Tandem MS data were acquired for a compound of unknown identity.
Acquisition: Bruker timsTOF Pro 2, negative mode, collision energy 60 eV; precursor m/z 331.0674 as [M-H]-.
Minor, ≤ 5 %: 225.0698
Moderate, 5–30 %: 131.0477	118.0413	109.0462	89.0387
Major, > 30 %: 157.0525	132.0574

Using [M-H]-, the arithmetic 331.0674 + 1.0073 gives 332.0747 Da for M.
Formula: C15H13FN4O2S, +1.1 ppm, RDBE 11 (one of 90 candidates at 10 ppm).
So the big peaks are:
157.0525 C8H5N4-, loss of C7H7FO2S
109.0462 C7H6F-, loss of C8H6N4O2S
89.0387 C7H5-, loss of C8H7FN4O2S
Fragment-to-structure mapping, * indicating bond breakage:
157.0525 *Nc1cccnc1-n1cccn1
109.0462 *c1ccc(C)c(F)c1
89.0387 *c1ccc(C)c(*)c1
The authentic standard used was 3-fluoro-4-methyl-N-[2-(1H-pyrazol-1-yl)pyridin-3-yl]benzene-1-sulfonamide, C15H13FN4O2S, SMILES Cc1ccc(S(=O)(=O)Nc2cccnc2-n2cccn2)cc1F.
Isomeric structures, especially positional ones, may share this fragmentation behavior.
